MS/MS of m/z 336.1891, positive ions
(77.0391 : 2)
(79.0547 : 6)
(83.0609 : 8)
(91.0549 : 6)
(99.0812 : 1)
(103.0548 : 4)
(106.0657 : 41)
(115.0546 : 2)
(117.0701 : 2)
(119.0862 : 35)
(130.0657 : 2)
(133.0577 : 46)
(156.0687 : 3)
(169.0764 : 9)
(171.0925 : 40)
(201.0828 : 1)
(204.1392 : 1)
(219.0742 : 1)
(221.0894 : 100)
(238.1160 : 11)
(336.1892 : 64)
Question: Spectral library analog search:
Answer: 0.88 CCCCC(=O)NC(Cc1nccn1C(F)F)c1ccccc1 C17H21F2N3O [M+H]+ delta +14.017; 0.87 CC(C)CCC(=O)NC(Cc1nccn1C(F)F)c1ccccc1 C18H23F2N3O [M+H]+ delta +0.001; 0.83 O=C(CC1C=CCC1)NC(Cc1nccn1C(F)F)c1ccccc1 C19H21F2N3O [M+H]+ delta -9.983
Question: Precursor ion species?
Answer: [M+H]+
Question: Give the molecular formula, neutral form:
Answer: C18H23F2N3O
Question: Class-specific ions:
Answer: 77.0391 = phenyl
Question: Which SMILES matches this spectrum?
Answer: CC(C)(C)CC(=O)NC(Cc1nccn1C(F)F)c1ccccc1
Question: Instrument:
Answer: Bruker timsTOF Pro 2
Question: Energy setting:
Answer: stepped 20/40/60 eV
Question: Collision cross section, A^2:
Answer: 182.5
